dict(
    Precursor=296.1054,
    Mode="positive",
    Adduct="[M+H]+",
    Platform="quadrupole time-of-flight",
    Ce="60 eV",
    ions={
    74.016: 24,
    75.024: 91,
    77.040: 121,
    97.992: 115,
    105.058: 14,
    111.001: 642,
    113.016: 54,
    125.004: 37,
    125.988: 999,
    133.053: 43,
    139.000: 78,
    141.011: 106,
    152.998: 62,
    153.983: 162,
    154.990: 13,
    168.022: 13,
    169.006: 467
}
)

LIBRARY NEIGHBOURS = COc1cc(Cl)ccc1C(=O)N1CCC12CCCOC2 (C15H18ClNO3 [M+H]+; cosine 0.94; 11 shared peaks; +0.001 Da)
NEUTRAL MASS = 295.0975
FORMULA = C15H18ClNO3
PRECURSOR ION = C15H19ClNO3+
FRAGMENTS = 169.006 C8H6ClO2+; 153.983 C7H3ClO2+; 141.011 C7H6ClO+; 125.988 C6H3ClO+; 111.001 C6H4Cl+; 97.992 C5H3Cl+; 77.040 C6H5+; 75.024 C6H3+
RDBE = 7
SMILES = COc1cc(Cl)ccc1C(=O)N1CCOCC1C1CC1
